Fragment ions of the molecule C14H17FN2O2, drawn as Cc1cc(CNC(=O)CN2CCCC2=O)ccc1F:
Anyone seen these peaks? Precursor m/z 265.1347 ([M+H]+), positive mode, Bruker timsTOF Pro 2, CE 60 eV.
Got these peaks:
Peak m/z|relative abundance
123.061|1000
77.040|561
103.055|441
98.061|180
97.046|157
95.030|71
101.040|69
102.047|61
70.067|51
121.046|45
75.024|28
122.053|27
83.030|22
